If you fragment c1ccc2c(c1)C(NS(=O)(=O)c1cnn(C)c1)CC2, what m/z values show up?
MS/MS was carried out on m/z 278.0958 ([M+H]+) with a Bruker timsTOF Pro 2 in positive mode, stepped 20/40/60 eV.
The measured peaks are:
peak_mz: 79.980; 81.045; 82.052; 83.061; 115.054; 117.070; 145.007; 162.034; 164.030; 278.095
rel. int.: 11; 5; 4; 45; 3; 9; 4; 100; 6; 7
assignment: H2NO2S+; C4H5N2+; C4H6N2+; C4H7N2+; C9H7+; C9H9+; C4H5N2O2S+; -; C7H6N3S+; C13H16N3O2S+
Ion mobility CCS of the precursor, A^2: 160.4
